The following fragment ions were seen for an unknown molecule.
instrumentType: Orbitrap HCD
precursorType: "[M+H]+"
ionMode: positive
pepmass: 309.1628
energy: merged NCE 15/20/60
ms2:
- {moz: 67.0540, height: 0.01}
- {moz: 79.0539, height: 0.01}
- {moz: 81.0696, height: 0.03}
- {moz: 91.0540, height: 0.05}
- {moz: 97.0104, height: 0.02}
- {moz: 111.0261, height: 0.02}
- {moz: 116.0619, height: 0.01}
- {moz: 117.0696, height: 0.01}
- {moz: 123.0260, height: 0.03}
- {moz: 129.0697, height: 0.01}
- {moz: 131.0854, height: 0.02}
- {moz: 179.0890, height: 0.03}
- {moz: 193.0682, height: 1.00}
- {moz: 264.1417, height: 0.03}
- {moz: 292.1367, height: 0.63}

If [M+H]+ is correct, the neutral compound is 309.1628 - 1.0073 = 308.1555 Da.
13 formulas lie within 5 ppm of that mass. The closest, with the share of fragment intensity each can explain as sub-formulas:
C16H24N2O2S -1.1 ppm, 100%
C11H25ClN6S +1.7 ppm, 57%
C14H18F2N6 -1.9 ppm, 41%
C9H21FN8OS +3.9 ppm, 65%
Since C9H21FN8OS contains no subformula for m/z 264.1417, and C16H24N2O2S yields C15H22NOS+, the latter is preferred.
best_formula=C16H24N2O2S ppm_error=-1.1 rdbe=6
Fragment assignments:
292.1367 C16H22NO2S+, loss of ammonia (H3N)
264.1417 C15H22NOS+, loss of formamide (or NH3 + CO) (CH3NO)
193.0682 C11H13OS+, loss of C5H12N2O
123.0260 C7H7S+, loss of C9H18N2O2
81.0696 C6H9+, loss of C10H16N2O2S
Cleavage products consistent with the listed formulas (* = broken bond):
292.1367 *C(=O)CN(C(=O)c1csc(C2CCCCC2)c1)C(C)C
264.1417 *CN(C(=O)c1csc(C2CCCCC2)c1)C(C)C
193.0682 *C(=O)c1csc(C2CCCCC2)c1
81.0696 *C1CCCCC1
Hence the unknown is C1CCC(c2cc(C(=O)N(CC(N)=O)C(C)C)cs2)CC1, corresponding to C16H24N2O2S.
